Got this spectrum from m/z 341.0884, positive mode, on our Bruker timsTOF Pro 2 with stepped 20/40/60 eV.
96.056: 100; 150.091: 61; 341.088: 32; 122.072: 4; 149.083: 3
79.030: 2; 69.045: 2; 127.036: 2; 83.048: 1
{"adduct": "[M+H]+", "neutral_mass": "340.0806", "formula": "C14H14F2N4O2S", "smiles": "Cc1cc(F)c(S(=O)(=O)Nc2ccn(CCCC#N)n2)cc1F"}
